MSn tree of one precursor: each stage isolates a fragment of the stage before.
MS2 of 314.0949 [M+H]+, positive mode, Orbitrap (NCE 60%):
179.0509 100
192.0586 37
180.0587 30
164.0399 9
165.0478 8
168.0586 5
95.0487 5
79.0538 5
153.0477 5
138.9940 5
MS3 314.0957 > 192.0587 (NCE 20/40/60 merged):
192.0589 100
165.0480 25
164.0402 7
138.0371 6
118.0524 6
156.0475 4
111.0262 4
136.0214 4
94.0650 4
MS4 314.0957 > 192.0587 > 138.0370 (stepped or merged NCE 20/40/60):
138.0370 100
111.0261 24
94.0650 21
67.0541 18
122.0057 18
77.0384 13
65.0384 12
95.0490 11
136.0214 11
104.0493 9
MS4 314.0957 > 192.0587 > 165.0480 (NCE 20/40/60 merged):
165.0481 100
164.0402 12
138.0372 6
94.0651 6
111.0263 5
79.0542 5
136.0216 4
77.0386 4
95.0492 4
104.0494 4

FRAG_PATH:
C16H16N3O2S+ -(C7H6O2)-> C9H10N3S+ -(C2H2N2)-> C7H8NS+
C16H16N3O2S+ -(C7H6O2)-> C9H10N3S+ -(CHN)-> C8H9N2S+
Write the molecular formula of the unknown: C16H15N3O2S. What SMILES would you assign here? Cc1cc(C)c2sc(NC(=O)COc3ccccc3)nc2n1.
